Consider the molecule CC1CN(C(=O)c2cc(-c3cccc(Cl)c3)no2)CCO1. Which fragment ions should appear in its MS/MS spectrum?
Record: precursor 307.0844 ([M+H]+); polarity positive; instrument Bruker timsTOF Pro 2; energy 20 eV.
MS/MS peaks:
- tall (30-100%): 307.084 [C15H16ClN2O3+], 178.006 [C9H5ClNO+], 249.042 [C12H10ClN2O2+], 250.026 [C12H9ClNO3+]
- medium (5-30%): 84.081 [C5H10N+], 179.063, 196.089, 102.092 [C5H12NO+], 279.089 [C14H16ClN2O2+], 289.073 [C15H14ClN2O2+], 72.044 [C3H6NO+], 130.087 [C6H12NO2+], 112.076 [C6H10NO+], 206.001 [C10H5ClNO2+]
